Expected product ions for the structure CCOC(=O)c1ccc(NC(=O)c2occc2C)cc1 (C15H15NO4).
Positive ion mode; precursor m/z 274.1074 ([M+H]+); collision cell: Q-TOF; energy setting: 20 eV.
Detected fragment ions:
<masses>83.049 109.029 120.045 120.081 148.076 192.066 201.079 202.087 228.066 230.117 246.077 274.108</masses>
<heights>11 93 8 4 5 5 5 76 17 7 21 100</heights>
